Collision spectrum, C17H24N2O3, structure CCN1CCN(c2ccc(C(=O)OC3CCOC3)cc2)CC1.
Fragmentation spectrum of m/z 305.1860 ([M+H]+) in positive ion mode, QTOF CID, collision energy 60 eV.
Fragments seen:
72.082 = 4 [C4H10N+]
77.039 = 19 [C6H5+]
79.055 = 4 [C6H7+]
84.081 = 5 [C5H10N+]
91.055 = 18 [C7H7+]
93.058 = 5 [C6H7N+]
103.055 = 14 [C8H7+]
104.050 = 4 [C7H6N+]
117.058 = 6 [C8H7N+]
118.066 = 59 [C8H8N+]
119.073 = 20 [C8H9N+]
120.081 = 38 [C8H10N+]
121.029 = 8 [C7H5O2+]
132.081 = 5 [C9H10N+]
146.061 = 8 [C9H8NO+]
148.040 = 20 [C8H6NO2+]
150.055 = 11 [C8H8NO2+]
164.071 = 100 [C9H10NO2+]
176.071 = 8 [C10H10NO2+]
204.090 = 9 [C11H12N2O2+]
CCS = 185.4
